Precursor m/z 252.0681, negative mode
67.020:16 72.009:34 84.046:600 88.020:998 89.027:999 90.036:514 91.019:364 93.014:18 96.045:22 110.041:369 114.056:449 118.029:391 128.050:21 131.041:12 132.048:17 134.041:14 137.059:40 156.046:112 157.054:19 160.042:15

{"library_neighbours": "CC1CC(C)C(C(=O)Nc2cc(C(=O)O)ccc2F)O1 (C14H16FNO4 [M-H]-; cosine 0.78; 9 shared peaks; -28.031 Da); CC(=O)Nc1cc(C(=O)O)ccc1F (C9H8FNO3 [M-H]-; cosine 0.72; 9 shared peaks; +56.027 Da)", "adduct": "[M-H]-", "formula": "C12H12FNO4", "fragments": "156.046 C10H6NO-; 118.029 C7H4NO-; 114.056 C5H8NO2-; 110.041 C6H5FN-; 91.019 C6H3O-; 89.027 C6H3N-; 88.020 C6H2N-; 84.046 C4H6NO-", "groups": "carboxylic acid; amide; benzene ring; aryl fluoride", "smiles": "O=C(O)c1ccc(F)c(NC(=O)C2CCCO2)c1", "name": "4-fluoro-3-[(2S)-oxolane-2-amido]benzoic acid", "instrument": "Bruker timsTOF Pro 2", "collision_energy": "60 eV", "ccs": "161.8"}
